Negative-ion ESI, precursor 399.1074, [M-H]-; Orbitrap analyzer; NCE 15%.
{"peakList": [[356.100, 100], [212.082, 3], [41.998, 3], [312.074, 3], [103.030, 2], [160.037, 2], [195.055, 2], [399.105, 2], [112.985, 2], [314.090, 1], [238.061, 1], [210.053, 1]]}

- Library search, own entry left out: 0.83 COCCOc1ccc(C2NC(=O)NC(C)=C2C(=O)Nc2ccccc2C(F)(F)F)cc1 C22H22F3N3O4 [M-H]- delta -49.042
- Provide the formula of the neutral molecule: C20H15F3N4O2
- What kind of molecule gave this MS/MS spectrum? Benzene and substituted derivatives / Trifluoromethylbenzenes
- Substructure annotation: ketone, nitrile, urea, benzene ring, pyridine, trifluoromethyl
- Proposed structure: CC(=O)C1=C(C)N(c2cccc(C(F)(F)F)c2)C(=O)NC1c1ccc(C#N)nc1
